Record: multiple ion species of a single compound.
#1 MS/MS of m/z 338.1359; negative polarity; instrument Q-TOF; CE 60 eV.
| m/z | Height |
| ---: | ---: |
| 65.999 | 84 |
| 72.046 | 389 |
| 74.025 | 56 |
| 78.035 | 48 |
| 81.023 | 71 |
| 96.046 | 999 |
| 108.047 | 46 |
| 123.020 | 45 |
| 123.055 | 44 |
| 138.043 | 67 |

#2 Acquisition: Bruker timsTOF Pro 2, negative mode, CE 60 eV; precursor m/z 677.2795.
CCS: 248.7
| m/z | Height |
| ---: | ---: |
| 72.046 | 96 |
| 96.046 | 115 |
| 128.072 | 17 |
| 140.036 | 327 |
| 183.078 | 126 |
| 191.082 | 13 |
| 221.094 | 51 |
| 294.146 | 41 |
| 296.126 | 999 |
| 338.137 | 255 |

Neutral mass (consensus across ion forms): 339.1432 from 338.1359 as [M-H]-, 339.1434 from 677.2795 as [2M-H]-
formula: C15H21N3O6
fragments: from the [M-H]- precursor, 138.043 C6H6N2O2-; 96.046 C5H6NO-; 81.023 C4H3NO-; 72.046 C3H6NO-; 65.999 C3NO-
smiles: CC(=O)N(CC(=O)O)CC1CN(C(=O)c2c(C)noc2C)CCO1
